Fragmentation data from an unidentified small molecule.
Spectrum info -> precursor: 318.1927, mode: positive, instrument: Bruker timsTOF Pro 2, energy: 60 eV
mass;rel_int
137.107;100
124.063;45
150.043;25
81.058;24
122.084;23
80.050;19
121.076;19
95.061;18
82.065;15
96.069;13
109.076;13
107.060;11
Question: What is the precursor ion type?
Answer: [M+H]+
Question: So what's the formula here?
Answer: C16H23N5O2
Question: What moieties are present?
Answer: methoxy; urea; pyridine; pyrazole
Question: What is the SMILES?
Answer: COc1ncc(C)cc1NC(=O)NCCc1c(C)nn(C)c1C
